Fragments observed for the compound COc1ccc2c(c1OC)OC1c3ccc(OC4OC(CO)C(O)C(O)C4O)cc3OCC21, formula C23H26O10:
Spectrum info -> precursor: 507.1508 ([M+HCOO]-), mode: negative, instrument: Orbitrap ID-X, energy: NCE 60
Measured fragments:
44.9978 (int. 74) <CHO2->; 269.0450 (int. 100); 284.0693 (int. 23) <C16H12O5->
